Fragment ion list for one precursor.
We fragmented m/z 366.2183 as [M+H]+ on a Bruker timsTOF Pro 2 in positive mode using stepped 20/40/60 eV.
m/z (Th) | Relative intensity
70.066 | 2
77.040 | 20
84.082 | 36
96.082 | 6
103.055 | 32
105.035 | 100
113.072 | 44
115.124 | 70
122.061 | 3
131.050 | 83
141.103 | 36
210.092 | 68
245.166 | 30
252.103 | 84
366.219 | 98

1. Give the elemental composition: C22H27N3O2
2. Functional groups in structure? amide, secondary amine, benzene ring, piperidine
3. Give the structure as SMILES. CNC1CCN(C(=O)CC(NC(=O)c2ccccc2)c2ccccc2)CC1
